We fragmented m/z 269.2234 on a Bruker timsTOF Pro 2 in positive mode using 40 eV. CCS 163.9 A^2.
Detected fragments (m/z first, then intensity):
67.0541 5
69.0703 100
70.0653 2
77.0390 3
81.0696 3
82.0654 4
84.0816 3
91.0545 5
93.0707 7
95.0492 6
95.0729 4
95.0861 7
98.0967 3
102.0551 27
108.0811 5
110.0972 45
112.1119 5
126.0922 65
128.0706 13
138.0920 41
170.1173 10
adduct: [M+H]+
neutral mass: 268.2151
precursor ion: C15H29N2O2+
fragments: 138.0920 C8H12NO+; 128.0706 C6H10NO2+; 126.0922 C7H12NO+; 110.0972 C7H12N+; 69.0703 C5H9+
formula: C15H28N2O2
rdbe: 3
groups: methoxy; urea
smiles: COCC1CCCCN(C(=O)N(C)C2CCCC2)C1
